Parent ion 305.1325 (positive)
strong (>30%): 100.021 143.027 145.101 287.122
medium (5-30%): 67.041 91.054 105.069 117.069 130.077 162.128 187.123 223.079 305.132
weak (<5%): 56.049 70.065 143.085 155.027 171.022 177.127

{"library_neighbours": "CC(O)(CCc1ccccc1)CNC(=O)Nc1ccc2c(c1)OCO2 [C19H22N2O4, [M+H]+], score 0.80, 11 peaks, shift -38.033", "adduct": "[M+H]+", "neutral_mass": "304.1245", "formula": "C16H20N2O2S", "fragments": "287.122 C16H19N2OS+, 145.101 C11H13+, 143.027 C5H7N2OS+, 117.069 C9H9+, 105.069 C8H9+, 100.021 C4H6NS+, 91.054 C7H7+, 67.041 C4H5N+", "groups": "alcohol, urea, benzene ring, thiophene", "smiles": "CC(O)(CCc1ccccc1)CNC(=O)Nc1cccs1", "instrument": "Orbitrap ID-X", "collision_energy": "merged NCE 15/20/30/60"}
